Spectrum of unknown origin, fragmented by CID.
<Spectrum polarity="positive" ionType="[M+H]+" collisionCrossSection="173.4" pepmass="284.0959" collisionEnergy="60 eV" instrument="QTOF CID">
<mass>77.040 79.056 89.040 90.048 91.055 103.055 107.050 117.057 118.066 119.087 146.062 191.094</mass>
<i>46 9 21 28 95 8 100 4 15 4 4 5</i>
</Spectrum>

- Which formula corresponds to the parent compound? C13H17NO4S
- Annotated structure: CCS(=O)(=O)c1ccc(CC(=O)N2CC(O)C2)cc1
